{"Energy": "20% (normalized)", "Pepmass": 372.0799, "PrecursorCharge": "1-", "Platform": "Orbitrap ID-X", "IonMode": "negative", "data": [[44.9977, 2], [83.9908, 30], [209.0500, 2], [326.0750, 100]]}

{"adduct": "[M+HCOO]-", "neutral_mass": "327.0824", "precursor_ion": "C13H18N5O4S2-", "fragments": "326.0750 C12H16N5O2S2-; 83.9908 C3H2NS-", "neutral_losses": "CH2O2 (formic acid from the adduct) to 326.0750", "formula": "C12H17N5O2S2", "rdbe": "7", "groups": "amide; methoxy", "smiles": "COCCc1nsc(NC(C)CNC(=O)c2ccsn2)n1"}
